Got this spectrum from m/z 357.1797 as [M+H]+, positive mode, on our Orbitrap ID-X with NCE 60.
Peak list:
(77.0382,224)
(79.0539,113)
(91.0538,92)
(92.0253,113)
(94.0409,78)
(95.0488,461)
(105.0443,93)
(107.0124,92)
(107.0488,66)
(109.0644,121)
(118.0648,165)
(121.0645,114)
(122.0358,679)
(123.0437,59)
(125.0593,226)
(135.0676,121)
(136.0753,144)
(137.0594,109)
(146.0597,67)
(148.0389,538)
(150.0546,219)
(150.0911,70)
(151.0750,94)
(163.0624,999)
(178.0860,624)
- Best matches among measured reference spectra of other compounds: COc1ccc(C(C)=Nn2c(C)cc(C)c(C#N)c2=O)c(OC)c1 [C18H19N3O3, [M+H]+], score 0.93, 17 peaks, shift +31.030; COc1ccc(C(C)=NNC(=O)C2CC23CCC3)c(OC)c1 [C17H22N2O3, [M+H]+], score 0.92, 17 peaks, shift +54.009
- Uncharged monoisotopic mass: 356.1736
- Possible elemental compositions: C14H25N6O3P (-0.4 ppm), C14H29ClN2O6 (+2.8 ppm), C20H24N2O4 (-3.3 ppm), C16H20N8O2 (+4.2 ppm), C8H21F5N8O2 (+4.7 ppm); 29 CHNOPSFCl formulas within 5 ppm
- Predicted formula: C20H24N2O4
- Can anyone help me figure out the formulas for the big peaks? 178.0860 C10H12NO2+, 163.0624 C9H9NO2+, 122.0358 C7H6O2+
- Do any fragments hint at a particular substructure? 77.0382 = phenyl
- What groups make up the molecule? methoxy, benzene ring
- Connectivity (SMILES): COc1ccc(C(C)=NN=C(C)c2ccc(OC)cc2OC)c(OC)c1
